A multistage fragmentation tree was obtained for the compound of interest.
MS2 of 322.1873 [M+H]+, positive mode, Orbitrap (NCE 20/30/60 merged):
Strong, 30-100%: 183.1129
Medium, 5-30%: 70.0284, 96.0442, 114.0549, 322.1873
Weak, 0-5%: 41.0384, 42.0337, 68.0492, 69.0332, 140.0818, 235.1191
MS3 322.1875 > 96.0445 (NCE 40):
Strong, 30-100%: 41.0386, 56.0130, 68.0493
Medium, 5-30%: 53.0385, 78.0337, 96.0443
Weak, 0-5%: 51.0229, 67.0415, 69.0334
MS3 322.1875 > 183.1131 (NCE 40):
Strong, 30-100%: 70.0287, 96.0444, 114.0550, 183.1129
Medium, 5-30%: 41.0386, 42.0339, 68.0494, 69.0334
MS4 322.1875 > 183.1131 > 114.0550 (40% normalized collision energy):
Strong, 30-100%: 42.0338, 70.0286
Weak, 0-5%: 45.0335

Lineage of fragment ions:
C15H24N5O3+ -(C10H18N4O2)-> C5H6NO+
C15H24N5O3+ -(C6H9N3O)-> C9H15N2O2+ -(C4H7N)-> C5H8NO2+
Q: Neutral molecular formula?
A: C15H23N5O3
Q: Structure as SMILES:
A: CN(C)c1ccc(OC2CCN(C(=O)N3CCOCC3)C2)nn1
